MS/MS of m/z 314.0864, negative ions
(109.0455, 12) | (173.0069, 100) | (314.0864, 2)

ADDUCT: [M-H]-
FORMULA: C14H18FNO4S
RDBE: 6
SMILES: Cc1cc(F)ccc1S(=O)(=O)N1CCC(C)CC1C(=O)O
INSTRUMENT: Orbitrap ID-X
COLLISION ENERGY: NCE 30
